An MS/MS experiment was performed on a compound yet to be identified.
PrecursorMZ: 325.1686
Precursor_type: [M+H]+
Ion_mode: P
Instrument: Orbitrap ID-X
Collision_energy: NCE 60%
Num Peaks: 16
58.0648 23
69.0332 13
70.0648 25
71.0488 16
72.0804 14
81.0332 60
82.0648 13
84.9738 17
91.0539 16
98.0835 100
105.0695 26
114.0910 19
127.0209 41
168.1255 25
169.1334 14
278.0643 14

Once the [M+H]+ adduct is accounted for, M = 325.1686 - 1.0073 = 324.1613 Da.
Mass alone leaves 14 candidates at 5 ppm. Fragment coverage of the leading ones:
C12H22F2N4O4 +1.3 ppm, 74%
C15H24N4O2S -2.1 ppm, 97%
C17H25ClN2O2 +2.7 ppm, 84%
C16H25N2O3P +3.2 ppm, 84%
C15H21FN4O3 +4.8 ppm, 84%
Record: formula C15H24N4O2S; mass accuracy -2.1 ppm; RDBE 6; chosen by fragment support.
Fragment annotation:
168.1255 C9H16N2O+, loss of C6H9N2OS
114.0910 C6H12NO+, loss of C9H13N3OS
105.0695 C8H9+, loss of C7H16N4O2S
98.0835 C5H10N2+, loss of C10H15N2O2S
81.0332 C5H5O+, loss of C10H20N4OS
70.0648 C4H8N+, loss of C11H17N3O2S
58.0648 C3H8N+, loss of C12H17N3O2S
Fragments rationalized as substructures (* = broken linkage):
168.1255 *N1CCCN(C2CCOC2)CC1
98.0835 *N1CCCN(*)CC1
Record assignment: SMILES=CCCc1nnsc1C(=O)N1CCCN(C2CCOC2)CC1; formula=C15H24N4O2S
